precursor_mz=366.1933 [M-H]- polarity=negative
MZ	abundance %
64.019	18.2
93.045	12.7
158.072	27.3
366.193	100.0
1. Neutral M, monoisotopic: 367.2008
2. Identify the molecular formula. C20H25N5O2
3. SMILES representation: Cc1c(C(=O)NC2CCN(C(=O)C3CC3)CC2C)cnn1-c1ccncc1
4. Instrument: Orbitrap ID-X
5. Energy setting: 20% (normalized)
